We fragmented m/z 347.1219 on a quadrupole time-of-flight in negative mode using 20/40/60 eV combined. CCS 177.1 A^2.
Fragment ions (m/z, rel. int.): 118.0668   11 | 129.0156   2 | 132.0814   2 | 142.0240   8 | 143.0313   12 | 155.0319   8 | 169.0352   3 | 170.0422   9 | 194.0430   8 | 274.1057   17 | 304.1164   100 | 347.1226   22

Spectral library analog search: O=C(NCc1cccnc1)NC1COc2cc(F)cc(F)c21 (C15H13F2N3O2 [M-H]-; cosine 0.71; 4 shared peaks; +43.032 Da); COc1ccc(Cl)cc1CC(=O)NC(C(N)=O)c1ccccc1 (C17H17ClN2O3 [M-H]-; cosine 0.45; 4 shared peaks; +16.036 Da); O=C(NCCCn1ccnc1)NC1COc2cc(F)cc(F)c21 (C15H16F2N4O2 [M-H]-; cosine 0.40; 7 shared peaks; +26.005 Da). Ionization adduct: [M-H]-. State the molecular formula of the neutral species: C18H18F2N2O3. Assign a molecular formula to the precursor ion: C18H17F2N2O3-. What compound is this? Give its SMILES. c1ccc(CC(CO)NC(=O)NC2COc3cc(F)cc(F)c32)cc1. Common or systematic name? 3-(4,6-difluoro-2,3-dihydro-1-benzofuran-3-yl)-1-[(2S)-1-hydroxy-3-phenylpropan-2-yl]urea.
